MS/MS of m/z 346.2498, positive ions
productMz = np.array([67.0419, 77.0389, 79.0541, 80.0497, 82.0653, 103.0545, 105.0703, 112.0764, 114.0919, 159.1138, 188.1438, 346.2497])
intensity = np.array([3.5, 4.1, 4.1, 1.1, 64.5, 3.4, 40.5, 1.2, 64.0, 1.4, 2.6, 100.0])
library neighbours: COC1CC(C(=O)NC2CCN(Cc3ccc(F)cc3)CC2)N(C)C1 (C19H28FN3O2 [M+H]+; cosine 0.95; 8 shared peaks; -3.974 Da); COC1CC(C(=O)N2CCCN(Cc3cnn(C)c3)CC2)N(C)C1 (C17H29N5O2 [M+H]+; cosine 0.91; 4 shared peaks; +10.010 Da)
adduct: [M+H]+
formula: C20H31N3O2
diagnostic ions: 77.0389 = phenyl
smiles: COC1CC(C(=O)NC2CCN(Cc3ccccc3C)CC2)N(C)C1
instrument: Bruker timsTOF Pro 2
collision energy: 20/40/60 eV combined
ccs: 182.9
